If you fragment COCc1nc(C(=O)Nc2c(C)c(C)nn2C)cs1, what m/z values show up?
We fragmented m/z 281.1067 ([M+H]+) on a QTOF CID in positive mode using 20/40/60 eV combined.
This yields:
tall (30-100%): [281.1076, 156.0119, 152.0823, 98.0065]
medium (5-30%): [249.0811, 124.0874, 83.0612]
short (0-5%): [174.0228, 150.0667, 137.0581, 136.0512, 130.0325, 127.0872, 126.1032, 126.0015]
CCS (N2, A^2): 168.0
